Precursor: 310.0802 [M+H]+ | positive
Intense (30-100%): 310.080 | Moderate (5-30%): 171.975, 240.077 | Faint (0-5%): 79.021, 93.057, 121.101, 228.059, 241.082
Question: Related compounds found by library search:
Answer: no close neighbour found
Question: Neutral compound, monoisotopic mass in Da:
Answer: 309.0728
Question: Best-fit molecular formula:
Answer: C15H20BrNO
Question: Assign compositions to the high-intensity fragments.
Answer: 171.975 C6H7BrN+, 93.057 C6H7N+
Question: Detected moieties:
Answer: amide, benzene ring, aryl bromide
Question: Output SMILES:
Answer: O=C(CCC1CCCCC1)Nc1cccc(Br)c1
Question: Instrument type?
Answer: Orbitrap ID-X
Question: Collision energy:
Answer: 20% (normalized)
